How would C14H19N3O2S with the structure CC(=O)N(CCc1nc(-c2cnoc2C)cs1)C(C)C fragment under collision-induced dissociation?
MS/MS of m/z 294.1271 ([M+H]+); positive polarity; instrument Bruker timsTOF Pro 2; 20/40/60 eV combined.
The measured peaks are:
193.044 / 999
294.128 / 140
151.033 / 70
124.022 / 68
70.996 / 67
181.043 / 62
113.006 / 47
102.092 / 45
CCS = 167.8
